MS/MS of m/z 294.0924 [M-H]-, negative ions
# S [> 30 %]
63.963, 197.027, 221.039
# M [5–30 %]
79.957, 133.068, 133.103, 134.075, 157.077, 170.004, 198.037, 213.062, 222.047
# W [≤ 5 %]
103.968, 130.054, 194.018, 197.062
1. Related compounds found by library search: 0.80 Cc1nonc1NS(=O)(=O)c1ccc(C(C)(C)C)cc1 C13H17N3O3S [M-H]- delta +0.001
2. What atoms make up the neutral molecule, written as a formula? C13H17N3O3S
3. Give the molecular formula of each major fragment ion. 133.103 C10H13-, 79.957 O3S-, 63.963 O2S-
4. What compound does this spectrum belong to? 3,4-diethyl-N-(4-methyl-1,2,5-oxadiazol-3-yl)benzene-1-sulfonamide
5. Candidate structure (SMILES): n1onc(NS(=O)(=O)c2ccc(CC)c(CC)c2)c1C
6. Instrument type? Bruker timsTOF Pro 2
7. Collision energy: 60 eV
8. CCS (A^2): 170.3
